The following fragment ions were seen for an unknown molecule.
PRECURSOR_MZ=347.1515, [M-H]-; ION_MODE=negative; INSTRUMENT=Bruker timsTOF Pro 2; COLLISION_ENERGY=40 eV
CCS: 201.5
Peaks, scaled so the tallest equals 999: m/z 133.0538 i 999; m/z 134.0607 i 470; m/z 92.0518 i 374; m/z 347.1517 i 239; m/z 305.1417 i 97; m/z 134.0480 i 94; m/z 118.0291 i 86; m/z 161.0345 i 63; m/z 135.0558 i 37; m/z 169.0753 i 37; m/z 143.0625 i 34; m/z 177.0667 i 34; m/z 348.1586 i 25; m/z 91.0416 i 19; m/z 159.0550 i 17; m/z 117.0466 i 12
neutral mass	348.1586
fragments	305.1417 C18H17N4O-; 161.0345 C8H5N2O2-; 134.0480 C7H6N2O-; 118.0291 C7H4NO-; 92.0518 C6H6N-
neutral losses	C2H2O (ketene) to 305.1417
formula	C20H20N4O2
rdbe	13
groups	amide; benzene ring; imidazole
smiles	CC(=O)Nc1ccc(C(=O)NC(C)c2ccc(-n3ccnc3)cc2)cc1
